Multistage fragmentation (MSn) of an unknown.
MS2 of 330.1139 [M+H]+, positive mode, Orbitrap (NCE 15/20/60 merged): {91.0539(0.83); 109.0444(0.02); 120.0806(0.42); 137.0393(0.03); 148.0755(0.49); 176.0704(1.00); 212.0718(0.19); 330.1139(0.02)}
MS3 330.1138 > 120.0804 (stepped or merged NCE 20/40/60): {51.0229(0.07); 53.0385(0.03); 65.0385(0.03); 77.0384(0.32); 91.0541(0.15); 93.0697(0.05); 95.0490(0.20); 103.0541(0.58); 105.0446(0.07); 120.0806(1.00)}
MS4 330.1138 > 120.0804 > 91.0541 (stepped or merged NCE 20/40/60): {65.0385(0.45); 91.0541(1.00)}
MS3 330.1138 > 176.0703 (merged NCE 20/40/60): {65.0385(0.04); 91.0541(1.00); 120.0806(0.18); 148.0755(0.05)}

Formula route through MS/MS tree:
C18H17FNO4+ -(C10H7FO4)-> C8H10N+ -(CH3N)-> C7H7+
C18H17FNO4+ -(C8H7FO2)-> C10H10NO2+
Formula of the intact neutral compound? C18H16FNO4
Inferred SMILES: O=C(Cc1ccccc1)NCC(=O)OCC(=O)c1ccc(F)cc1
